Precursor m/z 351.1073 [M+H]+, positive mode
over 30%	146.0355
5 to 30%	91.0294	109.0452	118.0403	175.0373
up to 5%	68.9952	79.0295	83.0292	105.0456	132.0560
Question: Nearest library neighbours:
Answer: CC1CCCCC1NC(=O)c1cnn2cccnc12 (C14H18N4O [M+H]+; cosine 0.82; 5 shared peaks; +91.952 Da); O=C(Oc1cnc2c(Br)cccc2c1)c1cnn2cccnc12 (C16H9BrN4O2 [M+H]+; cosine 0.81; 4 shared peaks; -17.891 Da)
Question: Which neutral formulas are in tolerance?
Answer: C17H18O8 (-0.4 ppm), C15H18ClF3N2O2 (-2.5 ppm), C16H13F3N4O2 (+2.8 ppm), C13H23ClF3O3P (-7.2 ppm), C14H23Cl2F3O2 (-7.7 ppm); 107 CHNOPSFCl formulas within 10 ppm
Question: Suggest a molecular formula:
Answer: C16H13F3N4O2
Question: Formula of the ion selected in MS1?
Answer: C16H14F3N4O2+
Question: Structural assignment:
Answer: c1(OC(F)(F)F)ccc(CN(C)C(=O)c2cnn3cccnc23)cc1
Question: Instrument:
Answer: Bruker timsTOF Pro 2
Question: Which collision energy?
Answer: 60 eV
Question: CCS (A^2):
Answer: 176.5
